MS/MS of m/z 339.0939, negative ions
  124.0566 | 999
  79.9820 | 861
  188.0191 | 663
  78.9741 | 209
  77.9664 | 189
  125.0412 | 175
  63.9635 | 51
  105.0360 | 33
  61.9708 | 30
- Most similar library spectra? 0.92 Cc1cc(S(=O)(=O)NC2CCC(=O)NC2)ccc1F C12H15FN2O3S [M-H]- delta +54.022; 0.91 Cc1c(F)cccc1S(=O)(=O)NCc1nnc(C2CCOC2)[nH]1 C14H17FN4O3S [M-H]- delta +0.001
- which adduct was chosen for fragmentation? [M-H]-
- Which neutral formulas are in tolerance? C14H17FN4O3S (+1.9 ppm), C25H12N2 (+3.3 ppm), C15H10F2N8 (+4.5 ppm); 91 CHNOPSFCl formulas within 10 ppm
- Suggest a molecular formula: C14H17FN4O3S
- Unsaturation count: 8
- Annotated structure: Cc1ccc(F)cc1S(=O)(=O)NCc1nnc(C2CCOC2)[nH]1
- Instrument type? Bruker timsTOF Pro 2
- Collision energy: 60 eV
- Collision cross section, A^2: 179.4
